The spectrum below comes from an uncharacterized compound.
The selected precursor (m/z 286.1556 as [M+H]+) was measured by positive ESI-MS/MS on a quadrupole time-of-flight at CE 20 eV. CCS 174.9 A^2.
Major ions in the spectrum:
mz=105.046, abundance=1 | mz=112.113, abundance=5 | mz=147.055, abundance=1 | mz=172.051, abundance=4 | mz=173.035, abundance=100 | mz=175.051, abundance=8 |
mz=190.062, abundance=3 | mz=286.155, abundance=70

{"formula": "C16H19N3O2", "smiles": "CC1CCC(NC(=O)c2cnc3ccccn3c2=O)CC1"}
